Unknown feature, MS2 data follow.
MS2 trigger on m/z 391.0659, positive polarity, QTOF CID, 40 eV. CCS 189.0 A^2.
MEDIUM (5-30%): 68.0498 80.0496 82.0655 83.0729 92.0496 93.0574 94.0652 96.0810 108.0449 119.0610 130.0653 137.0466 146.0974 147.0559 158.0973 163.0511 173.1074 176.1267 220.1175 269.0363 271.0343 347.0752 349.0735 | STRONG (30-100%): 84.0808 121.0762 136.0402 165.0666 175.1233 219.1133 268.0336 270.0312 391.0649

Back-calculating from [M+H]+, 391.0659 - 1.0073 yields a neutral mass of 390.0586 Da.
Allowing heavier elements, C18H19BrN2O3 fits at +1.8 ppm (RDBE 10).
So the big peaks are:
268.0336 C12H15BrNO+, loss of C6H5NO2
219.1133 C12H15N2O2+, loss of C6H5BrO
165.0666 C8H9N2O2+, loss of C10H11BrO
136.0402 C7H6NO2+, loss of C11H14BrNO
84.0808 C5H10N+, loss of C13H10BrNO3; tetrahydropyridinium (piperidine type)
Annotation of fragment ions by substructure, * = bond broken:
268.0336 *CN1CCC(Oc2cccc(Br)c2)CC1
219.1133 *C1CCN(Cc2ncccc2C(=O)O)CC1
136.0402 *Cc1ncccc1C(=O)O
84.0808 *C1CCN(*)CC1
Output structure O=C(O)c1cccnc1CN1CCC(Oc2cccc(Br)c2)CC1, formula C18H19BrN2O3.
